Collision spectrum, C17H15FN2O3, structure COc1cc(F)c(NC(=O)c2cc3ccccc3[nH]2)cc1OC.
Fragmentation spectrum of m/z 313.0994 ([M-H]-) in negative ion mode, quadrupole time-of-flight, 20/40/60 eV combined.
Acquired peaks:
140.015 5
140.050 3
141.046 29
207.056 2
233.073 6
235.052 59
248.060 5
263.049 100
278.071 61
293.094 24
298.077 18
313.100 18
Collision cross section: 176.7
